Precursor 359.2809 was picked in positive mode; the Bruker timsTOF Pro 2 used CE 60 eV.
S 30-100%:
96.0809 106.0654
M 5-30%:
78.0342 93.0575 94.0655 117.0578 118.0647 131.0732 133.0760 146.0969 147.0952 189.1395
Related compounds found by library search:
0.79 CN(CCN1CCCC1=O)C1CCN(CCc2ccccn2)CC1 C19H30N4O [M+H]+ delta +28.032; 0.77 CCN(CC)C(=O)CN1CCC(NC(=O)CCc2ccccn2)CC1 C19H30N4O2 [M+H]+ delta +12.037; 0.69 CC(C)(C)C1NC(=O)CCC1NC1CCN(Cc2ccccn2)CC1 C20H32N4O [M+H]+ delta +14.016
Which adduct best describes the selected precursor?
[M+H]+
Provide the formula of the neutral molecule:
C21H34N4O
Best-matching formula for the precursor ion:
C21H35N4O+
Fragmentation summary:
146.0969 C10H12N+, 118.0647 C8H8N+, 117.0578 C8H7N+, 106.0654 C7H8N+, 96.0809 C6H10N+
Functional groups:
lactam, tertiary amine, pyridine, piperidine
Putative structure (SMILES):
CC(C)N1CCCC(N(C)C2CCN(CCc3ccccn3)CC2)C1=O
Can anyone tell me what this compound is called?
3-[methyl({1-[2-(pyridin-2-yl)ethyl]piperidin-4-yl})amino]-1-(propan-2-yl)piperidin-2-one
